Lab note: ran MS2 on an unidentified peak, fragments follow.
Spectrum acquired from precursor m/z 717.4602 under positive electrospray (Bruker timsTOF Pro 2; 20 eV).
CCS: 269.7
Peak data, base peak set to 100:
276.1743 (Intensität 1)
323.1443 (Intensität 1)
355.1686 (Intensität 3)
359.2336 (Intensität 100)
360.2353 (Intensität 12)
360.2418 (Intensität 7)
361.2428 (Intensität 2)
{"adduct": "[2M+H]+", "neutral_mass": "358.2256", "precursor_ion": "C42H61N4O6+", "fragments": "359.2336 C21H31N2O3+", "formula": "C21H30N2O3", "rdbe": "8", "groups": "amide; alcohol; tertiary amine; benzene ring; piperidine; morpholine", "smiles": "O=C(C1CCCc2ccccc21)N1CCC(O)(CN2CCOCC2)CC1"}
